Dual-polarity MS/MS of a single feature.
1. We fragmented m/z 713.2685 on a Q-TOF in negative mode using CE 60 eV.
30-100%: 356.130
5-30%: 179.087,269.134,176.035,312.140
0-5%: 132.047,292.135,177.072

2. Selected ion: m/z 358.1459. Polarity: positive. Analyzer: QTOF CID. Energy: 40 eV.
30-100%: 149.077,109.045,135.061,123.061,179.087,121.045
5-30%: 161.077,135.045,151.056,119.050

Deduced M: 357.1379 from 713.2685 as [2M-H]-, 357.1386 from 358.1459 as [M+H]+.
Formula: C20H20FNO4
Fragments: from the [M+H]+ precursor, 179.087 C11H12FO+, 149.077 C10H10F+, 135.061 C9H8F+, 123.061 C8H8F+, 109.045 C7H6F+
Smiles: O=C(O)c1cccc(CNC(=O)C2(c3ccc(F)cc3)CCOCC2)c1
Name: 3-({[4-(4-fluorophenyl)oxan-4-yl]formamido}methyl)benzoic acid
